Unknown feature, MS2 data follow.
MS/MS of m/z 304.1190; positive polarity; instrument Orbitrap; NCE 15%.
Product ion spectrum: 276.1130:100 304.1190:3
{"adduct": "[M+H]+", "formula": "C17H13N5O", "smiles": "Cn1cc(-c2nnnn2-c2ccccc2)c(=O)c2ccccc21", "name": "1-methyl-3-(1-phenyl-1H-tetraazol-5-yl)-4(1H)-quinolinone"}
